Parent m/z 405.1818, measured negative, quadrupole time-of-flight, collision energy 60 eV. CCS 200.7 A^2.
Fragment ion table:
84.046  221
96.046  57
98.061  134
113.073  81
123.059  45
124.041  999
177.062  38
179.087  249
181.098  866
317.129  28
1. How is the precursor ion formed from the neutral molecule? [M+HCOO]-
2. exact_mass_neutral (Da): 360.1838
3. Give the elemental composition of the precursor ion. C24H25N2O4-
4. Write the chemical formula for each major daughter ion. 181.098 C9H13N2O2-, 179.087 C14H11-, 124.041 C6H6NO2-, 98.061 C5H8NO-, 84.046 C4H6NO-
5. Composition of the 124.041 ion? C6H6NO2-
6. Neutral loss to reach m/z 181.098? C15H12O2
7. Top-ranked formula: C23H24N2O2
8. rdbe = 13
9. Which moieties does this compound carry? amide, benzene ring
10. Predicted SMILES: C1(CNC(=O)CNC(=O)C2CC2)CC2c3ccccc3C1c1ccccc12
